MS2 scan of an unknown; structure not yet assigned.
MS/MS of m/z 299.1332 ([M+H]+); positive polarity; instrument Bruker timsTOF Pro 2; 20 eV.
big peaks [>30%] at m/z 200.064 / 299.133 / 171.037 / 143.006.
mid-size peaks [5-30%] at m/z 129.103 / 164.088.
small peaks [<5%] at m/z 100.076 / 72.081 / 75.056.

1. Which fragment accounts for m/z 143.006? C7H5ClF+
2. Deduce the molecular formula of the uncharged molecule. C15H20ClFN2O
3. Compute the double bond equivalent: 6
4. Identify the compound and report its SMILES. CC(Cc1ccc(F)cc1Cl)NCC(=O)NCC1CC1
